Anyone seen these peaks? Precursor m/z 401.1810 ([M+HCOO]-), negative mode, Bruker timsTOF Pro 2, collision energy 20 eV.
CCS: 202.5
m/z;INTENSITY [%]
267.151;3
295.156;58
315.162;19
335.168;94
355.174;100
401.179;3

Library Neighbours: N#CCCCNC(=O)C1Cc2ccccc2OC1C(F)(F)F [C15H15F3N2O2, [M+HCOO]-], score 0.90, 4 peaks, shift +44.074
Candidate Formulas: C17H23F3N4O (+1.1 ppm), C13H30FN4O2PS (+4.7 ppm), C14H24N6O5 (+5.6 ppm), C14H27F3N4OS (-8.3 ppm), C13H30Cl2N6O (-8.5 ppm); 50 CHNOPSFCl formulas within 10 ppm
Formula: C17H23F3N4O
Fragments: 355.174 C17H22F3N4O-, 335.168 C17H21F2N4O-, 295.156 C17H19N4O-
Smiles: O=C(NCC1CCCN1c1cccnn1)C1CCCCC1C(F)(F)F
